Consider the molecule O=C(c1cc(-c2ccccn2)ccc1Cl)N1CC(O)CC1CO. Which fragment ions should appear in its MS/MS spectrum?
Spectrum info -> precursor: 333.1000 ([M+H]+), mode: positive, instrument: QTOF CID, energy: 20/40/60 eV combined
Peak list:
100.076 94 C5H10NO+
152.050 24 C11H6N+
153.058 214 C11H7N+
188.027 999 C11H7ClN+
216.022 762 C12H7ClNO+
234.033 30 C12H9ClNO2+
315.090 59 C17H16ClN2O2+
333.101 436 C17H18ClN2O3+
